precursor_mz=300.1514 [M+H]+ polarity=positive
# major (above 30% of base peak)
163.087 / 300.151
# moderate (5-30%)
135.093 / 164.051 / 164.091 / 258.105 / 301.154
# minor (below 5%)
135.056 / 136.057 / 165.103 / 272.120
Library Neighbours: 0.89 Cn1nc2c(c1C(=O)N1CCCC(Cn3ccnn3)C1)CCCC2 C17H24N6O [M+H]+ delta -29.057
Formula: C17H18FN3O
Precursor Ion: C17H19FN3O+
Smiles: Cn1cc(C(=O)N2CCc3cc(F)ccc32)c(C2CCC2)n1
Instrument: Bruker timsTOF Pro 2
Collision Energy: 20 eV
Ccs: 170.7
